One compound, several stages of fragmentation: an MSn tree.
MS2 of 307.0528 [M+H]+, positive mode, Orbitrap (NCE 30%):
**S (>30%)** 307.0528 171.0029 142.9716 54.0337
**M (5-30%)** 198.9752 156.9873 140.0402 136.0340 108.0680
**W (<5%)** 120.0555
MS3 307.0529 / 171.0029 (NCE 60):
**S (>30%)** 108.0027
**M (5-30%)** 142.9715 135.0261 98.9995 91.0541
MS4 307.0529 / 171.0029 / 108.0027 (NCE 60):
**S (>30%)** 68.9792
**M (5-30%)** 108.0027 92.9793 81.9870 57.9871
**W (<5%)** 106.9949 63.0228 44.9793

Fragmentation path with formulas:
C12H12ClN6S+, minus C4H4N6 gives C8H8ClS+, minus C2H4Cl gives C6H4S+
{"formula": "C12H11ClN6S", "smiles": "Clc1ccc(SCCNc2ccc3nnnn3n2)cc1"}
